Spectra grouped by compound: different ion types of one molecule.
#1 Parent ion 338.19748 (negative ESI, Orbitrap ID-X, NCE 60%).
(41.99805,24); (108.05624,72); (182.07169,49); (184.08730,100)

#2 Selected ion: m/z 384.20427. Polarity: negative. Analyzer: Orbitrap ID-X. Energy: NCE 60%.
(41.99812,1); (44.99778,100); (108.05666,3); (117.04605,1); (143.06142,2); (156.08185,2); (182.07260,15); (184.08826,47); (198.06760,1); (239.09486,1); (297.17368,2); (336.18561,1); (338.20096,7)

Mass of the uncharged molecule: 339.2048 from 338.19748 as [M-H]-, 339.2061 from 384.20427 as [M+HCOO]-.
Q: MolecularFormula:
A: C19H25N5O
Q: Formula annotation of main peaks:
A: from the [M-H]- precursor, 184.08730 C11H10N3-, 182.07169 C11H8N3-, 108.05624 C5H6N3-, 41.99805 CNO-
Q: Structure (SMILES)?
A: C1(C)(CNC(=O)c2cccc(Nc3ccc(C)nn3)c2)CCNCC1
